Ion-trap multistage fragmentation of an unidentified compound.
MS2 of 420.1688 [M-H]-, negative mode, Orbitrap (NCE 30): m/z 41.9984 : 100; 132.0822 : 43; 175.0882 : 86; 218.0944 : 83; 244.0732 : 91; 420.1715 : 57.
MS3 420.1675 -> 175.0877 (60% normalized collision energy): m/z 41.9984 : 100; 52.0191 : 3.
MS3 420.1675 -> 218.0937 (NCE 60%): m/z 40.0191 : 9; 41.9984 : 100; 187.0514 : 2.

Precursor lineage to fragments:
C22H22N5O4- -(C12H11N3O3)-> C10H11N2O-
C22H22N5O4- -(C11H10N2O2)-> C11H12N3O2-
1. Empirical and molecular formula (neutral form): C22H23N5O4
2. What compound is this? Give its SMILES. CC1(c2ccc(CNC(=O)Nc3ccc(N4CCCC4=O)cc3)cc2)NC(=O)NC1=O
